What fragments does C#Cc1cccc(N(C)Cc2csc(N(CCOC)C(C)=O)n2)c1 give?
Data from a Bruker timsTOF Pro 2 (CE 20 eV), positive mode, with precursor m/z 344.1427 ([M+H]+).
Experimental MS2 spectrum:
  100.0761(33) C5H10NO+
  128.0172(44)
  168.0815(237)
  171.0595(316) C7H11N2OS+
  185.1080(26)
  213.0701(1000)
  215.0674(64)
  217.0797(72)
  259.0907(244) C14H15N2OS+
  261.0875(21)
  270.1061(21) C15H16N3S+
  302.1329(637) C16H20N3OS+
  304.1310(55)
  344.1428(158) C18H22N3O2S+
